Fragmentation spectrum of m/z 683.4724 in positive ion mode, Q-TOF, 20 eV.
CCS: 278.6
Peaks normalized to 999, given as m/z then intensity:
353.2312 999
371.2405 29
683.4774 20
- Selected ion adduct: [2M+Na]+
- Exact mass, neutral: 330.2420
- What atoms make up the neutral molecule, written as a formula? C19H30N4O
- Annotated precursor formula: C38H60N8NaO2+
- Rings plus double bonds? 7
